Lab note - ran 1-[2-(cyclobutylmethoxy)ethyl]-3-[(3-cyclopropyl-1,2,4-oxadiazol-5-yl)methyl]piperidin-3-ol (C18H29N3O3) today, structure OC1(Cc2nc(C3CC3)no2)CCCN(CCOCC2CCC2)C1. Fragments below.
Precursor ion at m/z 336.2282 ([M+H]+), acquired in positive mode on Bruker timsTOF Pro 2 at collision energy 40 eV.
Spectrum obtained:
strong (>30%): 126.092 [C7H12NO+] 208.170 [C13H22NO+]
medium (5-30%): 96.082 [C6H10N+] 122.097 [C8H12N+] 124.113 [C8H14N+] 140.108 [C8H14NO+] 144.103 [C7H14NO2+] 180.139 [C11H18NO+] 195.150 212.165 [C12H22NO2+] 223.181 234.151 250.156 [C13H20N3O2+]
weak (<5%): 98.097 [C6H12N+] 122.061 [C7H8NO+] 150.092 [C9H12NO+] 182.155 [C11H20NO+] 204.114 [C11H14N3O+]
CCS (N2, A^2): 184.3
